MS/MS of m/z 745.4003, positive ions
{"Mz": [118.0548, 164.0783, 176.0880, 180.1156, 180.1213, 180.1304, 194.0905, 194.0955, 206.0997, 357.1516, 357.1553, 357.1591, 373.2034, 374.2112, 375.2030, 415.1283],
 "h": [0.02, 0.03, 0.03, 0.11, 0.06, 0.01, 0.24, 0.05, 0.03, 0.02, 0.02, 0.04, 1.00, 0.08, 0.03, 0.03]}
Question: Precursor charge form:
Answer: [2M+H]+
Question: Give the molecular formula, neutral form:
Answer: C20H25FN4O2
Question: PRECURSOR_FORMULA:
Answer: C40H51F2N8O4+
Question: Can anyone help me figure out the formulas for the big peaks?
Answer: 373.2034 C20H26FN4O2+; 194.0905 C9H12N3O2+
Question: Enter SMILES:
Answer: Cn1nc(C2CCCO2)cc1NC(=O)N1CCCC1Cc1cccc(F)c1
Question: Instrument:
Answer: Bruker timsTOF Pro 2
Question: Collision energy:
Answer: 20/40/60 eV combined
Question: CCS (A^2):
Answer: 262.3
